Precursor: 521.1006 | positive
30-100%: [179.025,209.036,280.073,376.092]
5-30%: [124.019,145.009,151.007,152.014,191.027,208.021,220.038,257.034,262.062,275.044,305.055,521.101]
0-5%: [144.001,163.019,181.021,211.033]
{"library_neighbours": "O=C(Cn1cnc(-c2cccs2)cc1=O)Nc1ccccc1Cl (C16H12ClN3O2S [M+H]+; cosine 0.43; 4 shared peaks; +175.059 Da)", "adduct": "[M+H]+", "formula": "C21H18ClF5N4O4", "precursor_ion": "C21H19ClF5N4O4+", "class": "Anilides", "smiles": "CCn1c(CO)nn(-c2cc(OC(C)C(F)(F)F)c(C(=O)Nc3c(F)cccc3Cl)cc2F)c1=O", "instrument": "Orbitrap ID-X", "collision_energy": "NCE 20/30/60 merged"}
